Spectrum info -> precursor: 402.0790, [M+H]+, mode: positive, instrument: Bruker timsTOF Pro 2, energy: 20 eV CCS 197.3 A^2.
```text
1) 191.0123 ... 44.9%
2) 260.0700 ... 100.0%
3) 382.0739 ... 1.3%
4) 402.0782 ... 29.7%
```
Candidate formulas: C15H11N7O7 (-0.7 ppm), C10H22F2NO9PS (-0.9 ppm), C18H15F4NO3S (+2.1 ppm), C11H19N3O11S (-5.7 ppm); 203 CHNOPSFCl formulas within 10 ppm
Deduce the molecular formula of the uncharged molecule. C18H15F4NO3S
Propose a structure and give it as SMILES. O=C(NC1CC(S(=O)(=O)c2ccccc2)C1)c1ccc(F)c(C(F)(F)F)c1
